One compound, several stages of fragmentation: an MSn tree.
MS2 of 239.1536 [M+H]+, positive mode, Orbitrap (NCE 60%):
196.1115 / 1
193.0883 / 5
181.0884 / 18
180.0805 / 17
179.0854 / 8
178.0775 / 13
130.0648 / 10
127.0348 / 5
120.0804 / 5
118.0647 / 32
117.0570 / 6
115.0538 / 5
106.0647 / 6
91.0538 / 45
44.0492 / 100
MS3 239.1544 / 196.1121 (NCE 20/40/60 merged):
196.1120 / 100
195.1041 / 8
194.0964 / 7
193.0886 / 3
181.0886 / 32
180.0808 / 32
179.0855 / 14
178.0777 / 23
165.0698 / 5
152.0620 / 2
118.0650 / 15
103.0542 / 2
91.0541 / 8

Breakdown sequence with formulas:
C16H19N2+, minus C2H5N gives C14H14N+
FORMULA	C16H18N2
CLASS	4-phenyltetrahydroisoquinolines
SMILES	CN1Cc2c(N)cccc2C(c2ccccc2)C1
NAME	Nomifensine
